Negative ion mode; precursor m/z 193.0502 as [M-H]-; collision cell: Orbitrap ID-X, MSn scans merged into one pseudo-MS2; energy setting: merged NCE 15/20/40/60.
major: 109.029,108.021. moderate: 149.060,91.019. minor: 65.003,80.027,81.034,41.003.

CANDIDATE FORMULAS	C5H11ClN4O2 (+2.2 ppm), C10H10O4 (-2.2 ppm), C11H11FS (+4.8 ppm); 4 CHNOPSFCl formulas within 5 ppm
FORMULA	C10H10O4
PRECURSOR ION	C10H9O4-
SMILES	O=C(O)CC1COc2ccccc2O1
